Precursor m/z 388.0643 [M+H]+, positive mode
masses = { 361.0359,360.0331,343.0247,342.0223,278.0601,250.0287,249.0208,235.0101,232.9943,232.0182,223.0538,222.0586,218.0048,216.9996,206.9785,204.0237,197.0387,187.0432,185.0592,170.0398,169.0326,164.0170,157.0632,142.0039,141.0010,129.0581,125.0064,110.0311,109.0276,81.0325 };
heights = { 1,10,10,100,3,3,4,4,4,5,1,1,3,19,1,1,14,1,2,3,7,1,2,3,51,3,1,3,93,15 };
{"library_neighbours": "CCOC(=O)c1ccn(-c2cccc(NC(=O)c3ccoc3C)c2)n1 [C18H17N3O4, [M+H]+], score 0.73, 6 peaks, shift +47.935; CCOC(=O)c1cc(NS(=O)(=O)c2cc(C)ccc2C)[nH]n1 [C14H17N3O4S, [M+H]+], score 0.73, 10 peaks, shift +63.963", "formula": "C14H17N3O6S2", "groups": "ester; sulfone; sulfonamide; benzene ring; pyrazole", "smiles": "c1cc(S(=O)(=O)Nc2cc(C(=O)OCC)n[nH]2)ccc1S(=O)(=O)CC", "name": "ethyl 5-[4-(ethanesulfonyl)benzenesulfonamido]-1H-pyrazole-3-carboxylate", "instrument": "Bruker timsTOF Pro 2", "collision_energy": "40 eV", "ccs": "197.6"}
